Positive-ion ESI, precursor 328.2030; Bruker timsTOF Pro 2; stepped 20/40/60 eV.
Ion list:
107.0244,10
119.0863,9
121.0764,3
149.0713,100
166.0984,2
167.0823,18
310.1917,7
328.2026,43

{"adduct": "[M+H]+", "neutral_mass": "327.1947", "formula": "C19H25N3O2", "smiles": "Cc1cc(CC(CO)NC(=O)c2cn3c(n2)CCCC3)ccc1C"}
